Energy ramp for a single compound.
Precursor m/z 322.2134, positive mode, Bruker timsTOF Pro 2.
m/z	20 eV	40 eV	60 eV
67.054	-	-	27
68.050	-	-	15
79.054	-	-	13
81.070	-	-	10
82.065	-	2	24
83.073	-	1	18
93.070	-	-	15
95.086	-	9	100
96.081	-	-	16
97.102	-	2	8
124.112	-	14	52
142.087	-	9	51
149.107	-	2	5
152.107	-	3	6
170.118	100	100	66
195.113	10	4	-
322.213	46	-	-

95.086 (C7H11+) becomes the base peak at high energy, while 170.118 (C9H16NO2+) holds that role at low energy.
{"adduct": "[M+H]+", "formula": "C17H27N3O3", "smiles": "CC1CC(C(=O)O)CC(C)N1Cc1noc(C2CCCCC2)n1"}
